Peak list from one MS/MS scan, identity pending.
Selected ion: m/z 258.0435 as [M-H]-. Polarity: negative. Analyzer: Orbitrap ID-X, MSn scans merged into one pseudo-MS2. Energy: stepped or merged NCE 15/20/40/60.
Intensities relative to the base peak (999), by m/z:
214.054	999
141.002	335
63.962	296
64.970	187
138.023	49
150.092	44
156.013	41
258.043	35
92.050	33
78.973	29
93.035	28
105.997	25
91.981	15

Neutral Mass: 259.0514
Fragments: 214.054 C9H12NO3S-; 156.013 C6H6NO2S-; 141.002 C6H5O2S-; 138.023 C3H8NO3S-; 64.970 HO2S-; 63.962 O2S-
Formula: C10H13NO5S
Rdbe: 5
Groups: carboxylic acid; methoxy; sulfonamide; benzene ring
Smiles: O=C(O)c1ccccc1S(=O)(=O)NCCOC
